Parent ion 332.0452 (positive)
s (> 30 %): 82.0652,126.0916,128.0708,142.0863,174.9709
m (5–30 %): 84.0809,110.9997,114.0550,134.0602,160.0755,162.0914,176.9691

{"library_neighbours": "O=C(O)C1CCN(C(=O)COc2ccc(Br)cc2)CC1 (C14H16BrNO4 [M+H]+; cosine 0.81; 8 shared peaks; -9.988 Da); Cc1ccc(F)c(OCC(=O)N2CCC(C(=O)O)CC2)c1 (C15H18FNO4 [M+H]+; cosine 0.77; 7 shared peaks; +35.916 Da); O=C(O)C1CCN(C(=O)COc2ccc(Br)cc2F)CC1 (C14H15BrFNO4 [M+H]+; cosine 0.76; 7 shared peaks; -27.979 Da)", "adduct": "[M+H]+", "formula": "C14H15Cl2NO4", "smiles": "O=C(O)C1CCN(C(=O)COc2cc(Cl)cc(Cl)c2)CC1", "instrument": "Bruker timsTOF Pro 2", "collision_energy": "40 eV", "ccs": "179.3"}
